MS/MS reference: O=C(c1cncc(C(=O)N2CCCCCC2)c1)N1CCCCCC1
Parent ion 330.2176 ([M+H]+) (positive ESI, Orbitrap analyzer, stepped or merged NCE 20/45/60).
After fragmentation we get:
over 30%: 330.218	134.024	98.096. 5 to 30%: 231.113	233.129	136.112	136.039	107.012	106.028	55.054	251.139	205.134. up to 5%: 108.044	65.038	44.049	78.034.
